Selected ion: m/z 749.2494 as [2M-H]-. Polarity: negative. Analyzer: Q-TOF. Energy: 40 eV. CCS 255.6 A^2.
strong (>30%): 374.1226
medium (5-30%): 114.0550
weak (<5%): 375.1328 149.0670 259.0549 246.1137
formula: C17H20F3NO5
precursor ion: C34H39F6N2O10-
smiles: COc1cc(CCC(=O)N2CCCC2C(=O)O)ccc1OCC(F)(F)F
